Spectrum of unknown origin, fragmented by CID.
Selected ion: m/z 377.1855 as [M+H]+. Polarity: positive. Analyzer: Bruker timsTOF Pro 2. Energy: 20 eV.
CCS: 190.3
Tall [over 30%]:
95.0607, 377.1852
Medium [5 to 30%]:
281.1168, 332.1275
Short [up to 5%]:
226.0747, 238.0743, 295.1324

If [M+H]+ is correct, the neutral compound is 377.1855 - 1.0073 = 376.1782 Da.
80 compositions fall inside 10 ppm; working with C18H25ClN6O (+1.0 ppm; RDBE 9).
How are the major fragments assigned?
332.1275 C16H19ClN5O+, loss of dimethylamine or ethylamine (C2H7N)
281.1168 C13H18ClN4O+, loss of C5H8N2
238.0743 C11H13ClN3O+, loss of C7H13N3
95.0607 C5H7N2+, loss of C13H19ClN4O
Substructure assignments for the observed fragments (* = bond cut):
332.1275 *C(=O)c1cnc(N2CCCN(Cc3cnn(C)c3)CC2)c(Cl)c1
281.1168 *N1CCCN(c2ncc(C(=O)N(C)C)cc2Cl)CC1
95.0607 *Cc1cnn(C)c1
Result: 5-chloro-N,N-dimethyl-6-{4-[(1-methyl-1H-pyrazol-4-yl)methyl]-1,4-diazepan-1-yl}pyridine-3-carboxamide | C18H25ClN6O | CN(C)C(=O)c1cnc(N2CCCN(Cc3cnn(C)c3)CC2)c(Cl)c1
